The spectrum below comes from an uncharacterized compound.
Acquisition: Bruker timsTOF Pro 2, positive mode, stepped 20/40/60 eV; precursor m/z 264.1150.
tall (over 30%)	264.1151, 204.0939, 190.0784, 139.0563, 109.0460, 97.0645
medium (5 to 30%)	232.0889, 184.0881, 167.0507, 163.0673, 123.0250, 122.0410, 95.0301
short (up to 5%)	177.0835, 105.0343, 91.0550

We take [M+H]+, so the intact neutral weighs 264.1150 - 1.0073 = 263.1077 Da.
Only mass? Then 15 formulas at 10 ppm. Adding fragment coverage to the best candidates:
C14H18NO2P +0.8 ppm, 63%
C13H14FN3O2 +2.7 ppm, 90%
C8H17N5O3S +9.6 ppm, 60%
The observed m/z 95.0301 matches C6H4F+, which is contained in C13H14FN3O2 and absent from C14H18NO2P.
Top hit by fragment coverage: C13H14FN3O2 [+2.7 ppm, RDBE 8]
Assigned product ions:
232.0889 C12H11FN3O+, loss of methanol (CH4O)
204.0939 C11H11FN3+, loss of C2H4O2
190.0784 C10H9FN3+, loss of C3H6O2
167.0507 C9H8FO2+, loss of C4H7N3
139.0563 C8H8FO+, loss of C5H7N3O
123.0250 C7H4FO+, loss of C6H11N3O
122.0410 C7H5FN+, loss of C6H10N2O2
109.0460 C7H6F+, loss of C6H9N3O2; fluorobenzyl
95.0301 C6H4F+, loss of C7H11N3O2
Substructure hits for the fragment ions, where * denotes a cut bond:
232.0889 *C(=O)C(Nc1cnn(C)c1)c1ccccc1F
204.0939 *C(Nc1cnn(C)c1)c1ccccc1F
190.0784 *C(Nc1cnn(*)c1)c1ccccc1F
167.0507 *C(C(=O)OC)c1ccccc1F
Formula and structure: C13H14FN3O2; COC(=O)C(Nc1cnn(C)c1)c1ccccc1F
